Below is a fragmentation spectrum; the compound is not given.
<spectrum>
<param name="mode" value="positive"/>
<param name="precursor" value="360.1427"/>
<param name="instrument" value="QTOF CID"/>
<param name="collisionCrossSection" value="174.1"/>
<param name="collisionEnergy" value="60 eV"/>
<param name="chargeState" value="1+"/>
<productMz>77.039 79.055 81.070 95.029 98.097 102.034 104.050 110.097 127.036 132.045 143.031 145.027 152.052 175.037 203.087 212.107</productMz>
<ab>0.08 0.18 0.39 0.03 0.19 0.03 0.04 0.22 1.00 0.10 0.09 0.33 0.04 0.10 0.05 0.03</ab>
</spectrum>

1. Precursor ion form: [M+H]+
2. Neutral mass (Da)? 359.1344
3. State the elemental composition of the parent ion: C17H21F3NO4+
4. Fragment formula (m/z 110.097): C7H12N+
5. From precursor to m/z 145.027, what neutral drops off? C10H17NO4
6. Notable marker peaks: 77.039 = phenyl
7. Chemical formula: C17H20F3NO4
8. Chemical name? methyl 1-{2-[2-(trifluoromethyl)phenoxy]acetamido}cyclohexane-1-carboxylate
9. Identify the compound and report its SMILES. COC(=O)C1(NC(=O)COc2ccccc2C(F)(F)F)CCCCC1
